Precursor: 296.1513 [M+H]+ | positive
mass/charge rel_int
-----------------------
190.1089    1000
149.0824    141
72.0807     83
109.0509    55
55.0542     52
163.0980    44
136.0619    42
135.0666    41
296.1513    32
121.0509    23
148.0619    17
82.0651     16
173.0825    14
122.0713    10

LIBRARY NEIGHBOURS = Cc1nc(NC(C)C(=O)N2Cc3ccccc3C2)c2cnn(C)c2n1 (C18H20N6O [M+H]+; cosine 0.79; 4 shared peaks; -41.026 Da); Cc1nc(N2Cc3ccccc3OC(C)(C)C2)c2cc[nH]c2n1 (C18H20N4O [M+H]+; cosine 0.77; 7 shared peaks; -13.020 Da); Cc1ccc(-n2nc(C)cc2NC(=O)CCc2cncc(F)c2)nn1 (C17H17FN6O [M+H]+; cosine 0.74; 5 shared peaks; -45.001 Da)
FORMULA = C16H17N5O
FRAGMENTS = 190.1089 C9H12N5+, 136.0619 C5H6N5+, 72.0807 C4H10N+, 55.0542 C4H7+
GROUPS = benzene ring; pyrazole; pyrimidine
SMILES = CC1(C)CN(c2ncnc3[nH]ncc23)Cc2ccccc2O1
INSTRUMENT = Orbitrap ID-X
COLLISION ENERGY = NCE 45%
